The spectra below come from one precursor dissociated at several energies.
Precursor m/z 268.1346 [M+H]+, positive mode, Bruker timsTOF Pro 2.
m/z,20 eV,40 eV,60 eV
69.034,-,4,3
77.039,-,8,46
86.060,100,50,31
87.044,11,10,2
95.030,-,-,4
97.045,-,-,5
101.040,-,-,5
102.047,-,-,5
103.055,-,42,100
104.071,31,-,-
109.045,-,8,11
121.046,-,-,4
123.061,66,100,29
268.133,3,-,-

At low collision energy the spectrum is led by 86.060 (C4H8NO+); at high energy, 103.055 (C8H7+) takes over.
{"fragments": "123.061 C8H8F+; 109.045 C7H6F+; 104.071 C4H10NO2+; 103.055 C8H7+; 87.044 C4H7O2+; 86.060 C4H8NO+; 77.039 C6H5+", "formula": "C14H18FNO3", "name": "4-[3-(4-fluorophenyl)butanamido]butanoic acid", "smiles": "CC(CC(=O)NCCCC(=O)O)c1ccc(F)cc1"}
